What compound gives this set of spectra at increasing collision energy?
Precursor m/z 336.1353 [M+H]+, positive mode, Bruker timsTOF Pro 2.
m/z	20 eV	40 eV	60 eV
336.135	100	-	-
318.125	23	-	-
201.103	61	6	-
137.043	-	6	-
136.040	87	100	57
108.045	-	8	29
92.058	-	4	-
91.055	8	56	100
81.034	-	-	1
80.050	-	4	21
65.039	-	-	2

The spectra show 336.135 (C19H18N3O3+) as the strongest signal at low energy, with 91.055 (C7H7+) taking its place at high energy.
Question: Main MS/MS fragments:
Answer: 318.125 C19H16N3O2+; 201.103 C12H13N2O+; 136.040 C7H6NO2+; 108.045 C6H6NO+; 91.055 C7H7+; 80.050 C5H6N+
Question: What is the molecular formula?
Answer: C19H17N3O3
Question: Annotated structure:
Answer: Cc1ccc(C(=O)Nc2cccn(Cc3ccccc3)c2=O)c(=O)[nH]1
